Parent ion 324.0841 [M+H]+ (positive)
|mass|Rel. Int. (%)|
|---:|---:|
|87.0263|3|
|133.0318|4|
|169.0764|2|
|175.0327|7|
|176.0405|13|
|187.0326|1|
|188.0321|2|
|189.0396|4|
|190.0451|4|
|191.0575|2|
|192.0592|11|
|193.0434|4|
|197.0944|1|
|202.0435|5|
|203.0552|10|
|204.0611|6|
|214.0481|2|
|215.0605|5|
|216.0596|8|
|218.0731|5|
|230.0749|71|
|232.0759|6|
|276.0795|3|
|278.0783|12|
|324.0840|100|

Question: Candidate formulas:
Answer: C13H17Cl2F2N3 (+0.2 ppm), C7H19Cl2N5O5 (+1.5 ppm), C14H17N3O2S2 (+1.9 ppm); 68 CHNOPSFCl formulas within 10 ppm
Question: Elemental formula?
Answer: C14H17N3O2S2
Question: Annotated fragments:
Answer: 278.0783 C13H16N3S2+, 230.0749 C12H12N3S+, 218.0731 C11H12N3S+, 216.0596 C11H10N3S+, 202.0435 C10H8N3S+, 192.0592 C9H10N3S+, 176.0405 C9H8N2S+, 175.0327 C9H7N2S+
Question: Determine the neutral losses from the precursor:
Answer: CH2O2 (formic acid (or H2O + CO)) to 278.0783
Question: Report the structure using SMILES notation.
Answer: C(CC(Nc1ncnc2sc3c(c12)CCC3)C(=O)O)SC
Question: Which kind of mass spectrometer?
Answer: Bruker timsTOF Pro 2
Question: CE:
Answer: stepped 20/40/60 eV
Question: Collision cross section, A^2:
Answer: 171.9
